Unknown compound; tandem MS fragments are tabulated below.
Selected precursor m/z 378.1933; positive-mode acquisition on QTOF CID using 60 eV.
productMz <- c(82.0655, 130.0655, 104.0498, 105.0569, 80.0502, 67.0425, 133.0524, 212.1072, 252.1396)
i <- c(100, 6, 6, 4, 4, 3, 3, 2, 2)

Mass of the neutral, [M+H]+ basis: 378.1933 - 1.0073 = 377.1860 Da
Note: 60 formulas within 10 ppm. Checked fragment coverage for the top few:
C18H24FN5O3 -0.8 ppm, 100%
C19H28N3O3P -2.1 ppm, 100%
C21H23N5O2 +2.2 ppm, 100%
C16H24ClN9 +4.5 ppm, 100%
C18H27N5O2S -6.7 ppm, 100%
Equal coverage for C21H23N5O2 and C16H24ClN9 in the MS/MS; the formula we report is C21H23N5O2 (+2.2 ppm, RDBE 13).
Going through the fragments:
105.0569 C7H7N+, loss of C14H17N4O2
104.0498 C7H6N+, loss of C14H18N4O2
82.0655 C5H8N+, loss of C16H16N4O2
80.0502 C5H6N+, loss of C16H18N4O2
Here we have N-[4-(3-methylphenoxy)phenyl]-2-[3-(1H-1,2,4-triazol-1-yl)pyrrolidin-1-yl]acetamide, C21H23N5O2, whose SMILES is Cc1cccc(Oc2ccc(NC(=O)CN3CCC(n4cncn4)C3)cc2)c1.
